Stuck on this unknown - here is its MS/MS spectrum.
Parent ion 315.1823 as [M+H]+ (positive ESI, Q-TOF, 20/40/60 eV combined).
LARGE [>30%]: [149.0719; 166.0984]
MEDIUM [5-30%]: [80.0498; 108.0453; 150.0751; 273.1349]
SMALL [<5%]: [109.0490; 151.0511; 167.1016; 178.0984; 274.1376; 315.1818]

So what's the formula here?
C17H22N4O2
Annotated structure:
CC(C)Oc1ccc(CNC(=O)c2cc(C3CC3)n(C)n2)cn1
